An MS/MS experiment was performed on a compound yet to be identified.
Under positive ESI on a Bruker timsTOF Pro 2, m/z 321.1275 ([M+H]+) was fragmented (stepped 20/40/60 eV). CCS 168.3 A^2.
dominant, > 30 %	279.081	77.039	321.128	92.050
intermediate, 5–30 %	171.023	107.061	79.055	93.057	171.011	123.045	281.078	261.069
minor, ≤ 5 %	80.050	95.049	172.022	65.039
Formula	C16H20N2O3S
Smiles	COc1ccccc1S(=O)(=O)N(Cc1ccccn1)C(C)C
